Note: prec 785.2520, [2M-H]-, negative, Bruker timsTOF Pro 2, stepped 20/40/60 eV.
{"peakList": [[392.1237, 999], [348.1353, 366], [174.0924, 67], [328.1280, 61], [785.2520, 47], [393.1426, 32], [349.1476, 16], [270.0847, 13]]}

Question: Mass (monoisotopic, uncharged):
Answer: 393.1300
Question: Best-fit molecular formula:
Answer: C19H18F3N3O3
Question: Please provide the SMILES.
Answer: O=C(O)c1cccc(C(=O)NC2CCN(c3ccc(C(F)(F)F)cn3)CC2)c1
